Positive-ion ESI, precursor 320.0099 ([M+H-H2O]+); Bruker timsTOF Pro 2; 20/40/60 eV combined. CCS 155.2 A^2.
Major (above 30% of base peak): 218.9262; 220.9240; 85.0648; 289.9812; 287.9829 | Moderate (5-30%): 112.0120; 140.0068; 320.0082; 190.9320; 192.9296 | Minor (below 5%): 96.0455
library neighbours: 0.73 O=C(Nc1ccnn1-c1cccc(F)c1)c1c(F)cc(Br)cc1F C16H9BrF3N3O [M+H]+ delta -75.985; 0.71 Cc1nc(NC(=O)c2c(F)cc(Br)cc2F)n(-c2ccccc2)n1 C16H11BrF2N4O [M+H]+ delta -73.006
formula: C12H14BrF2NO3
smiles: Fc1cc(Br)cc(F)c1C(=O)NCC(C)(O)COC
